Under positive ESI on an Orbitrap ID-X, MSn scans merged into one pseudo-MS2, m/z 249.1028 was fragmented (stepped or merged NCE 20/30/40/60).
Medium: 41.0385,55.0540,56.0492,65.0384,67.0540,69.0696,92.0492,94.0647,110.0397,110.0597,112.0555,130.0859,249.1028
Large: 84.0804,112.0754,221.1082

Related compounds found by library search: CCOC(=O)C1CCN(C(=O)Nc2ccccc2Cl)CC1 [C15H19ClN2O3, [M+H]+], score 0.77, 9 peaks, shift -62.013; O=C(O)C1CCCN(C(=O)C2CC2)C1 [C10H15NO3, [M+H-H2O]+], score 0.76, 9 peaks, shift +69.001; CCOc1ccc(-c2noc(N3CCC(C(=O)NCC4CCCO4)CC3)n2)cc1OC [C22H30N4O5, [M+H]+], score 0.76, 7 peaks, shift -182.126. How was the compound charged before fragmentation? [M+H-H2O]+. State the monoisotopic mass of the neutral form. 266.1067. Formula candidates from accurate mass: C10H20Cl2N4 (-1.6 ppm), C16H14N2O2 (+2.1 ppm), C13H15FN2O3 (-2.2 ppm), C8H15F5N2O2 (+2.7 ppm); 12 CHNOPSFCl formulas within 5 ppm. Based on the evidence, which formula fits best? C13H15FN2O3. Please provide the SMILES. O=C(O)C1CCCN(C(=O)Nc2ccccc2F)C1.
